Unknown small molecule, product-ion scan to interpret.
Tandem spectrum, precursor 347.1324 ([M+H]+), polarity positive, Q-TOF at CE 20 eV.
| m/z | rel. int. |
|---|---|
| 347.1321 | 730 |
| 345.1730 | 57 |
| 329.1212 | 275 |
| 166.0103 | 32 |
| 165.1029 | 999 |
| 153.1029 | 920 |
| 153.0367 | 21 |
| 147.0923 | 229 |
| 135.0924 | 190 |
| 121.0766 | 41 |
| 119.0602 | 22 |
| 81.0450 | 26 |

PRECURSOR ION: C17H17F2N4O2+
NEUTRAL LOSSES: H2O (water) to 329.1212
FORMULA: C17H16F2N4O2
SMILES: N#Cc1cc(F)c(C(=O)NCC2CCCOC2c2ccn[nH]2)c(F)c1
